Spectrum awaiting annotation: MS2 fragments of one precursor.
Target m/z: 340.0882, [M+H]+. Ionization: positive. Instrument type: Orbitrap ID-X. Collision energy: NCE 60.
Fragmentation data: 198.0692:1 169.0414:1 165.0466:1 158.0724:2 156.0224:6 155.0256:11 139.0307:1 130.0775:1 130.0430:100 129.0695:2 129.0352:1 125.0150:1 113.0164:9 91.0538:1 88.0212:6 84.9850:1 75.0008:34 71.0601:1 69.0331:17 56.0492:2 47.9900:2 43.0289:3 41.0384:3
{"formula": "C15H18ClN3O2S", "smiles": "CCc1nnc(NC(=O)CCCOc2ccc(Cl)cc2C)s1"}
